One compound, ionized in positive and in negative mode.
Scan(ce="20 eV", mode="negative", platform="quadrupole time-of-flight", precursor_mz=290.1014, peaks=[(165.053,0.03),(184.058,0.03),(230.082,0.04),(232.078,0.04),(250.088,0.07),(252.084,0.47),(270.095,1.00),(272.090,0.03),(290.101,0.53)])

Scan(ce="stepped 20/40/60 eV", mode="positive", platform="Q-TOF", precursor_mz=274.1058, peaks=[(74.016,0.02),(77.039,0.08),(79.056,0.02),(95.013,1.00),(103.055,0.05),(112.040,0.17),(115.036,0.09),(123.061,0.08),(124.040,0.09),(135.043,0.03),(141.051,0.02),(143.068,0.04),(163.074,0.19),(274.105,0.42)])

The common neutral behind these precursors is 291.1087 from 290.1014 as [M-H]-; 291.1091 from 274.1058 as [M+H-H2O]+.
Formula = C13H16F3NO3
Fragments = from the [M+H-H2O]+ precursor, 163.074 C8H10F3+, 124.040 C6H6NO2+, 115.036 C6H5F2+, 112.040 C5H6NO2+, 95.013 C5H3O2+
Name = N-{[1-hydroxy-3-(trifluoromethyl)cyclohexyl]methyl}furan-2-carboxamide
Smiles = O=C(NCC1(O)CCCC(C(F)(F)F)C1)c1ccco1
